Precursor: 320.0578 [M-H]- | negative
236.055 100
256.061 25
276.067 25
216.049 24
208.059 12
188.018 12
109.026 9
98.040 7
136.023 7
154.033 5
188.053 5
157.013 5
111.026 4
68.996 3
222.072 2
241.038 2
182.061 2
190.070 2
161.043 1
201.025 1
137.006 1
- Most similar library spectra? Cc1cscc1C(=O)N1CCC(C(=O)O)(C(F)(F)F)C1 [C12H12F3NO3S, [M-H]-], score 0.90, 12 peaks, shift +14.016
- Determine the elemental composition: C13H14F3NO3S
- Fragmentation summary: 276.067 C12H13F3NOS-, 256.061 C12H12F2NOS-, 236.055 C12H11FNOS-, 216.049 C12H10NOS-, 154.033 C7H8NOS-, 136.023 C7H6NS-, 109.026 C4H4F3-, 68.996 CF3-
- Library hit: 1-(4,5-dimethylthiophene-3-carbonyl)-3-(trifluoromethyl)pyrrolidine-3-carboxylic acid
- SMILES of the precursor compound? Cc1scc(C(=O)N2CCC(C(=O)O)(C(F)(F)F)C2)c1C
- Which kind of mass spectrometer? Bruker timsTOF Pro 2
- Which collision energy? 20/40/60 eV combined
- CCS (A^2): 185.6
